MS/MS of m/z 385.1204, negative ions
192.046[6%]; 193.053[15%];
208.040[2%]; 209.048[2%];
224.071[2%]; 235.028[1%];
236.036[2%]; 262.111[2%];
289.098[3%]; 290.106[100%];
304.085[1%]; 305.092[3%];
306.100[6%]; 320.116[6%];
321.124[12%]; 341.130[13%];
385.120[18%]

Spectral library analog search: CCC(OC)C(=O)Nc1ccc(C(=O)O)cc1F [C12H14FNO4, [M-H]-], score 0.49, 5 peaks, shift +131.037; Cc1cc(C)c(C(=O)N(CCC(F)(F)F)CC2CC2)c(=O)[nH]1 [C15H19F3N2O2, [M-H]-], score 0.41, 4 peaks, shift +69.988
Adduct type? [M-H]-
Formula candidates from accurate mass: C20H19FN2O5 (-0.3 ppm), C13H24F5O5P (-1.2 ppm), C16H20F6N2S (+6.6 ppm); 138 CHNOPSFCl formulas within 10 ppm
Proposed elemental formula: C20H19FN2O5
Major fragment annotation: 341.130 C19H18FN2O3-; 321.124 C19H17N2O3-; 320.116 C19H16N2O3-; 306.100 C18H14N2O3-; 289.098 C18H13N2O2-
Predicted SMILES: COc1ccc(C(=O)N2CCCC2)cc1NC(=O)c1ccc(C(=O)O)cc1F
Which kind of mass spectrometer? Bruker timsTOF Pro 2
Which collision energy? 20/40/60 eV combined
Collision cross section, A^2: 215.7
